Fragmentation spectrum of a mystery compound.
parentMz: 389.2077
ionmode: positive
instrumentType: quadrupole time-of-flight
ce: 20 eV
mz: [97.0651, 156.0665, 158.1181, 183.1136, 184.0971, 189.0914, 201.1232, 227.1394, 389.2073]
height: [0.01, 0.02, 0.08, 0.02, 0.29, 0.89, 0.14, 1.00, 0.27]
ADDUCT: [M+H]+
FRAGMENTS: 227.1394 C11H19N2O3+, 189.0914 C12H13O2+, 184.0971 C9H14NO3+
FORMULA: C21H28N2O5
RDBE: 9
SMILES: c12cccc(OCC)c1oc(C(C)NC(=O)N1CCOC3(CCOCC3)C1)c2
NAME: N-[1-(7-ethoxy-1-benzofuran-2-yl)ethyl]-1,9-dioxa-4-azaspiro[5.5]undecane-4-carboxamide
